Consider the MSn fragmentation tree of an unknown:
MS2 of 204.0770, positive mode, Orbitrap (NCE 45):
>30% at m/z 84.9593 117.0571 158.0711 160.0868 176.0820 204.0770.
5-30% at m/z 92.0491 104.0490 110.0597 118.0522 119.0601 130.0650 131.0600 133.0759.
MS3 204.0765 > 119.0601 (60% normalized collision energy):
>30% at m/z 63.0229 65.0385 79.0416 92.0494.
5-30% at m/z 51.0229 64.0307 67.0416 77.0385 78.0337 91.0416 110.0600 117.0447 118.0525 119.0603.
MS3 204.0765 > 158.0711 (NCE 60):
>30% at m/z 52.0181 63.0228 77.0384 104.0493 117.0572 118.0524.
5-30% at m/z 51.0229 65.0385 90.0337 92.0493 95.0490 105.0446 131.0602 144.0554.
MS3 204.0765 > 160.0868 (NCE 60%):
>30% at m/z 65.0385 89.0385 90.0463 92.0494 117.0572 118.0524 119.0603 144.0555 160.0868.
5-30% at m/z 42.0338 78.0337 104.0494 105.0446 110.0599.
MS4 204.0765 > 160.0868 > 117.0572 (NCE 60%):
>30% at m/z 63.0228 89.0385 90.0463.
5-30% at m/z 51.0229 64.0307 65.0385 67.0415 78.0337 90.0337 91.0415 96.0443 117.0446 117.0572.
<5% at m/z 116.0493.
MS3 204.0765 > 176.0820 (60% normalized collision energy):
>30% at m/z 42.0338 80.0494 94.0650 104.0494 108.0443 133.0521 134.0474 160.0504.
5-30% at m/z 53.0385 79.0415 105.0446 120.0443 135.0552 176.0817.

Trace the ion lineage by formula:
C10H10N3O2+ -(CH2O2)-> C9H8N3+
C10H10N3O2+ -(CO2)-> C9H10N3+ -(CH3N2)-> C8H7N+
C10H10N3O2+ -(CO)-> C9H10N3O+
1. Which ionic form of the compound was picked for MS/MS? [M+H]+
2. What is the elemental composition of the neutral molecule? C10H9N3O2
3. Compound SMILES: Cn1cc(-c2cncc(C(=O)O)c2)cn1
